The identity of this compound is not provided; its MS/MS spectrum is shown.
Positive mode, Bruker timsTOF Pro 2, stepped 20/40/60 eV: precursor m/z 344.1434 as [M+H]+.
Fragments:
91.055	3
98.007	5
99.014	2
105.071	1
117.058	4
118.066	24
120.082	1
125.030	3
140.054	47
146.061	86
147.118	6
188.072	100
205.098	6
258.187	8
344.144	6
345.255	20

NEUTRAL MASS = 343.1354
FORMULA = C18H21N3O2S
SMILES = CCC(C)(NC(=O)c1ccc2c(c1)CCN2C(C)=O)c1nccs1
